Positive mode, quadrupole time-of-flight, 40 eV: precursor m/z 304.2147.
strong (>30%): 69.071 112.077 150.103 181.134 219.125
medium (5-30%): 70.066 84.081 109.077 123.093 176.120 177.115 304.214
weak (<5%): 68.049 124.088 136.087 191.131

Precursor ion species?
[M+H]+
Give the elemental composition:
C16H25N5O
Formula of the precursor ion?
C16H26N5O+
Formula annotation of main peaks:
219.125 C11H15N4O+, 181.134 C10H17N2O+, 112.077 C6H10NO+
Which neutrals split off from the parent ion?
C5H11N (piperidine) to 219.125
Any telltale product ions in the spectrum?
84.081 = tetrahydropyridinium (piperidine type)
What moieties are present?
urea, piperidine, piperazine, pyrimidine
Assigned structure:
Cc1cc(N2CCN(C(=O)N3CCCCC3)CC2)nc(C)n1
